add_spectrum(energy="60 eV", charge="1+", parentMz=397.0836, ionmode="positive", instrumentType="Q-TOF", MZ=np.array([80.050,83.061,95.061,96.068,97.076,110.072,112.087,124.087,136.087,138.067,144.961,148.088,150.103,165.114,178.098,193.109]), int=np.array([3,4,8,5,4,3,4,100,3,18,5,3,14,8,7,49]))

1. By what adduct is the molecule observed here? [M+H]+
2. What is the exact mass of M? 396.0756
3. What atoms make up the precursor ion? C17H19Cl2N4O3+
4. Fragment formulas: 193.109 C9H13N4O+; 178.098 C9H12N3O+; 165.114 C8H13N4+; 150.103 C8H12N3+; 144.961 C6H3Cl2+; 138.067 C6H8N3O+; 124.087 C6H10N3+; 95.061 C5H7N2+
5. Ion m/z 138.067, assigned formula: C6H8N3O+
6. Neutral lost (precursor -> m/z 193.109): C8H6Cl2O2
7. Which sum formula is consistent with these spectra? C17H18Cl2N4O3
8. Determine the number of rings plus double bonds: 10
9. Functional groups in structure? amide; lactam; benzene ring; pyrazole; aryl chloride
10. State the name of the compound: 2-(3,4-dichlorophenoxy)-N-[1-(1,3-dimethyl-1H-pyrazol-5-yl)-2-oxopyrrolidin-3-yl]acetamide
11. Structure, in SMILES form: Cc1cc(N2CCC(NC(=O)COc3ccc(Cl)c(Cl)c3)C2=O)n(C)n1
